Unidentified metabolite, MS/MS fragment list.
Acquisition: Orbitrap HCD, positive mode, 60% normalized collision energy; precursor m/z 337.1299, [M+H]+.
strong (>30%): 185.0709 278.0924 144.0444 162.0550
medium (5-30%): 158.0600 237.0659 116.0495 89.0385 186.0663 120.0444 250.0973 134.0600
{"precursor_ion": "C18H17N4O3+", "formula": "C18H16N4O3", "rdbe": "13", "smiles": "Cc1cc(Nc2ccccc2C(=O)O)nc(Nc2cccc(O)c2)n1"}
